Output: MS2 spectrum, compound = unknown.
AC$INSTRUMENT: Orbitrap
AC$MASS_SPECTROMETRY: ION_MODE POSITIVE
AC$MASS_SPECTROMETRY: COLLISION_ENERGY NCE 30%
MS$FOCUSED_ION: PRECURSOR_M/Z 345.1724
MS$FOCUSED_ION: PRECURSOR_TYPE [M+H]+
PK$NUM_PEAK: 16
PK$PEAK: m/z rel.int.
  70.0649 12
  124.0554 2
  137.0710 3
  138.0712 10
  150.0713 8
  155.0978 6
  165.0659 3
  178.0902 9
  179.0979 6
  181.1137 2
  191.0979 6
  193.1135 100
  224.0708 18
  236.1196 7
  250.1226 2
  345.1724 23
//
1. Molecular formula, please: C18H21FN4O2
2. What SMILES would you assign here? CC(=NNC(=O)CN1CCN(c2ccc(F)cc2)CC1)c1ccco1
